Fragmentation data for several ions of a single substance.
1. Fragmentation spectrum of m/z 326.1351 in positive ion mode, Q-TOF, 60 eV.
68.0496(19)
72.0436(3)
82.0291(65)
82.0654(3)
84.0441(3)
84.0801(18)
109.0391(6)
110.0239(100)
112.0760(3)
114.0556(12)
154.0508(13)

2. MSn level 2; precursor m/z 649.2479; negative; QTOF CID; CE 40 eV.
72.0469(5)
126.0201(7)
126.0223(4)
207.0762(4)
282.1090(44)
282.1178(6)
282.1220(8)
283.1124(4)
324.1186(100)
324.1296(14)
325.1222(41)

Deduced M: 325.1278 from 326.1351 as [M+H]+; 325.1276 from 649.2479 as [2M-H]-.
1. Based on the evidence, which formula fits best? C14H19N3O6
2. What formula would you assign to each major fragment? from the [2M-H]- precursor, 324.1186 C14H18N3O6-, 282.1090 C12H16N3O5-, 207.0762 C10H11N2O3-, 126.0201 C5H4NO3-, 72.0469 C3H6NO-
3. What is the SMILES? CC(=O)N(CC(=O)O)CC1CN(C(=O)c2cc(C)no2)CCO1
4. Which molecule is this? 2-(N-{[4-(3-methyl-1,2-oxazole-5-carbonyl)morpholin-2-yl]methyl}acetamido)acetic acid
